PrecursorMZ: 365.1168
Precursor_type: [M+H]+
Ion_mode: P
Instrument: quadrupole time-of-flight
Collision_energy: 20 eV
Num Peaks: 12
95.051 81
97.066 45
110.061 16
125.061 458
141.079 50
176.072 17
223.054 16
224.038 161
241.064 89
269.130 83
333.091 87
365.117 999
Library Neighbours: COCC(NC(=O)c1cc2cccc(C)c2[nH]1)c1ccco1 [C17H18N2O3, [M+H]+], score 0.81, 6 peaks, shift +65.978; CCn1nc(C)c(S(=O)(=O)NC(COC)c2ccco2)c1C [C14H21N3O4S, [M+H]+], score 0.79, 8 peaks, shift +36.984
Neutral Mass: 364.1093
Formula: C17H20N2O5S
Neutral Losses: CH4O (methanol) to 333.091
Groups: lactam; methoxy; sulfonamide; benzene ring; furan
Name: N-[1-(furan-2-yl)-2-methoxyethyl]-2-oxo-2,3,4,5-tetrahydro-1H-1-benzazepine-7-sulfonamide
Smiles: COCC(NS(=O)(=O)c1ccc2c(c1)CCCC(=O)N2)c1ccco1
